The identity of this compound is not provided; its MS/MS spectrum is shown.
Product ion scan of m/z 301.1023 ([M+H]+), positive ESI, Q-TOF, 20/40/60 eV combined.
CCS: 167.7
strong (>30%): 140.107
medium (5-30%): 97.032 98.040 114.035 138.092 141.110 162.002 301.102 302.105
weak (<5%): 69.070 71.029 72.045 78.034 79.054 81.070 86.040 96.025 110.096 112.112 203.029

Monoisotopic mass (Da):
300.0944
Fragment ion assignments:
162.002 C5H5FNO2S+, 140.107 C8H14NO+, 138.092 C8H12NO+, 98.040 C5H5FN+, 81.070 C6H9+, 69.070 C5H9+
Give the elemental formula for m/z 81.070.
C6H9+
Top-ranked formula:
C13H17FN2O3S
Assigned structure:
O=S(=O)(c1cncc(F)c1)N1CCOC2CCCCC21
